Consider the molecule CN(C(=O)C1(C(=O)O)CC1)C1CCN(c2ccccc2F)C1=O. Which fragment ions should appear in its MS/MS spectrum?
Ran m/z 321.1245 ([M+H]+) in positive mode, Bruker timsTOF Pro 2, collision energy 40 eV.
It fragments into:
84.0447:33[C4H6NO+] 95.0133:150 97.0288:59[C5H5O2+] 113.0239:206 122.0411:60[C7H5FN+] 124.0564:999[C7H7FN+] 136.0766:28 150.0716:34[C9H9FN+] 178.0670:64[C10H9FNO+] 191.0983:97[C11H12FN2+] 207.0937:693[C11H12FN2O+] 209.1091:51[C11H14FN2O+]
CCS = 168.5
